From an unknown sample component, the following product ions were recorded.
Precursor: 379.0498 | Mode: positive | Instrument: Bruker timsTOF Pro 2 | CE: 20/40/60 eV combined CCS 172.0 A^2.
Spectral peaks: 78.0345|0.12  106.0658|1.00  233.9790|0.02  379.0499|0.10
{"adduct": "[M+H]+", "formula": "C15H14ClF3N2O2S", "smiles": "CC(c1ccccn1)N(C)S(=O)(=O)c1c(Cl)cccc1C(F)(F)F"}
